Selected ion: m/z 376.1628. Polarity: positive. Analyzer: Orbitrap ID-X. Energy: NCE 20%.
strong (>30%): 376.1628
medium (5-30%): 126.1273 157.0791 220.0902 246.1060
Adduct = [M+H]+
Neutral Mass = 375.1551
Formula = C18H25N5S2
Precursor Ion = C18H26N5S2+
Fragments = 246.1060 C13H16N3S+, 220.0902 C11H14N3S+, 157.0791 C7H13N2S+
Class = Organoheterocyclic compounds > Diazinanes > Piperazines
Smiles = CCCc1cc2c(N3CCN(C4=NCC(C)(C)S4)CC3)ncnc2s1
Name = MI 2
